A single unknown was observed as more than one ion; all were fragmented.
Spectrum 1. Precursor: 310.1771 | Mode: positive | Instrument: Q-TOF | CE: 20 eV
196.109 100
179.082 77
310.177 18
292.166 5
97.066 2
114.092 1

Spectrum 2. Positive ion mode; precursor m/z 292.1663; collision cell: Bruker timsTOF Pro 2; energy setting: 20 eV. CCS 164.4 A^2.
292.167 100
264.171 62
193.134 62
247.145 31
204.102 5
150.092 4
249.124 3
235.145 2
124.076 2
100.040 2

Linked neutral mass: 309.1698 from 310.1771 as [M+H]+, 309.1696 from 292.1663 as [M+H-H2O]+
formula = C15H23N3O4
fragments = from the [M+H-H2O]+ precursor, 264.171 C14H22N3O2+; 247.145 C14H19N2O2+
smiles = C1(C)OC(C)Cc2c(C(=O)NC3(CO)CCOCC3)n[nH]c21
name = rac-(5R,7S)-N-[4-(hydroxymethyl)oxan-4-yl]-5,7-dimethyl-1H,4H,5H,7H-pyrano[3,4-c]pyrazole-3-carboxamide
